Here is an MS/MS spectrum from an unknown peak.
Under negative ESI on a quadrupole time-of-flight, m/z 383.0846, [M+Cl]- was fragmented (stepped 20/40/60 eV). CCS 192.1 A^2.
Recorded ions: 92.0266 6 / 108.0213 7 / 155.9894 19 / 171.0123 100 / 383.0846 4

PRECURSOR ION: C17H20ClN2O4S-
FRAGMENTS: 171.0123 C7H7O3S-
FORMULA: C17H20N2O4S
GROUPS: amide, sulfone, nitrile, benzene ring
SMILES: CS(=O)(=O)c1ccc(OCCNC(=O)C2(C#N)CC3(CC3)C2)cc1
NAME: 5-cyano-N-[2-(4-methanesulfonylphenoxy)ethyl]spiro[2.3]hexane-5-carboxamide
